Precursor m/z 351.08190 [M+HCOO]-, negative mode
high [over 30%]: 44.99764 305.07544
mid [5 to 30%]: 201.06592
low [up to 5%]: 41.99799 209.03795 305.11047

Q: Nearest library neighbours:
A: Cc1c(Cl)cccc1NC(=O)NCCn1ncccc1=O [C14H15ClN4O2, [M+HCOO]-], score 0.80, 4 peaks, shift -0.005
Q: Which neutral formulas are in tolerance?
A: C15H15FN2O2S (-0.4 ppm), C12H13F3N2O4 (+3.1 ppm), C9H18Cl2F2N4O (+3.7 ppm); 31 CHNOPSFCl formulas within 5 ppm
Q: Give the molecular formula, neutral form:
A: C15H15FN2O2S
Q: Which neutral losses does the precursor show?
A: CH2O2 (formic acid from the adduct) to 305.07544
Q: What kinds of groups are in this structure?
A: amide; benzene ring; thiophene; aryl fluoride
Q: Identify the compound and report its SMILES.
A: O=C(NCCCNC(=O)c1ccccc1F)c1cccs1
Q: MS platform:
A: Orbitrap ID-X
Q: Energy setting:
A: NCE 20%
